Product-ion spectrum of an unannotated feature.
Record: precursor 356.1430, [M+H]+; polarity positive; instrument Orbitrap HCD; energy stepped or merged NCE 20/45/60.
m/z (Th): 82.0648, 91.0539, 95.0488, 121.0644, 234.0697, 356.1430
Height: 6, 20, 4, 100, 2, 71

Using [M+H]+, the arithmetic 356.1430 - 1.0073 gives 355.1357 Da for M.
Mass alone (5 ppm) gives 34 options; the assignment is C19H21N3O2S, error +0.8 ppm, RDBE 11.
Top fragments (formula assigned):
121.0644 C8H9O+, loss of C11H13N3OS
95.0488 C6H7O+, loss of C13H15N3OS
91.0539 C7H7+, loss of C12H15N3O2S; benzyl/tropylium
82.0648 C5H8N+, loss of C14H14N2O2S
Substructure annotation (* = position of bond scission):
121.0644 *Cc1cccc(OC)c1
95.0488 *Oc1cccc(*)c1
91.0539 *Cc1cccc(*)c1
82.0648 *C1CCN(*)CC1
ID: COc1cccc(CN2CCC(c3nnc(-c4ccsc4)o3)CC2)c1  FORMULA: C19H21N3O2S
